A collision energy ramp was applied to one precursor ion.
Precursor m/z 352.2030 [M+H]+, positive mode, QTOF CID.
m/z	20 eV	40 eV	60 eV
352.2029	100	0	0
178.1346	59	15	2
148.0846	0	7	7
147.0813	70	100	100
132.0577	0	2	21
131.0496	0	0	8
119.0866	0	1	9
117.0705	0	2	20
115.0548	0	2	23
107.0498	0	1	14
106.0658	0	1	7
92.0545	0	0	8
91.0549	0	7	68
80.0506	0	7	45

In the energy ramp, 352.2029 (C21H26N3O2+) starts as the base peak and 147.0813 (C10H11O+) ends as it.
FRAGMENTS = 178.1346 C10H16N3+; 147.0813 C10H11O+; 117.0705 C9H9+; 115.0548 C9H7+; 107.0498 C7H7O+; 91.0549 C7H7+; 80.0506 C5H6N+
FORMULA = C21H25N3O2
SMILES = c1cnccc1CN1CCN(C(=O)C2CCc3cc(OC)ccc32)CC1
